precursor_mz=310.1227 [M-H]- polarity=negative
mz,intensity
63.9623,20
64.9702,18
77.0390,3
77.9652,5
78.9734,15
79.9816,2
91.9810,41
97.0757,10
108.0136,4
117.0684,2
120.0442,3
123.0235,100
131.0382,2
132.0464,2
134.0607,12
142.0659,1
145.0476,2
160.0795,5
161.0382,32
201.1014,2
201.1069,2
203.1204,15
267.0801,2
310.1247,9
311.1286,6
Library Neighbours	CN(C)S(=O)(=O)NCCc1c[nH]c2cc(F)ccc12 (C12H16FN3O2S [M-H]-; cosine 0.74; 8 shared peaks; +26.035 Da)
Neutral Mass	311.1304
Formula	C14H21N3O3S
Smiles	CN(C)S(=O)(=O)NC1CCCN(C(=O)c2ccccc2)C1
Instrument	Bruker timsTOF Pro 2
Collision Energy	40 eV
Ccs	170.3
